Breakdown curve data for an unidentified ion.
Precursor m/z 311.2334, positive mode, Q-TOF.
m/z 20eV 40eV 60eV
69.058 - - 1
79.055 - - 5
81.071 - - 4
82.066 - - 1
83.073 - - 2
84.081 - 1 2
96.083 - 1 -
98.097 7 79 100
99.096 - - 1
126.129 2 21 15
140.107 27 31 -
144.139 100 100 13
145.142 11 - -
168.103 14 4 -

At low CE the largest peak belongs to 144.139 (C8H18NO+); by high CE, 98.097 (C6H12N+) is largest.
By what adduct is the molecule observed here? [M+H]+
What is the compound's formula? C17H30N2O3
What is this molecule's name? N-{1-[3-(hydroxymethyl)-3-propylpyrrolidine-1-carbonyl]cyclohexyl}acetamide
Structure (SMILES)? CCCC1(CO)CCN(C(=O)C2(NC(C)=O)CCCCC2)C1
